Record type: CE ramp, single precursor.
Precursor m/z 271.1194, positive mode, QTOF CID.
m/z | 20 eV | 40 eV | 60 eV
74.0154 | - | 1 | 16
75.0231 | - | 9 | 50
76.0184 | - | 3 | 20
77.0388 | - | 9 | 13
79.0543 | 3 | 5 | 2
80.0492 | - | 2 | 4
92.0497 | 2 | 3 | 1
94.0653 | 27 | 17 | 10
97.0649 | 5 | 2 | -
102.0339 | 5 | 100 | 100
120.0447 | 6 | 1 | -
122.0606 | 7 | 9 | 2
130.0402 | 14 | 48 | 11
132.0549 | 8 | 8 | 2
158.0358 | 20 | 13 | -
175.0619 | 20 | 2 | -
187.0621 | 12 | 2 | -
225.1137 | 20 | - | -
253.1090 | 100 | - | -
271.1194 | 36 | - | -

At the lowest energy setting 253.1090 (C14H13N4O+) is the base peak; at the highest, 102.0339 (C7H4N+) is.
- Precursor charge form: [M+H]+
- Main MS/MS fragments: 253.1090 C14H13N4O+; 225.1137 C13H13N4+; 187.0621 C9H7N4O+; 175.0619 C8H7N4O+; 158.0358 C8H4N3O+; 130.0402 C7H4N3+; 102.0339 C7H4N+; 94.0653 C6H8N+
- Provide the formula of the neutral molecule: C14H14N4O2
- Name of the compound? 5-(1,2,4-benzotriazine-3-carbonyl)-5-azaspiro[2.4]heptan-7-ol
- SMILES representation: c1cccc2nnc(C(=O)N3CC(O)C4(CC4)C3)nc12
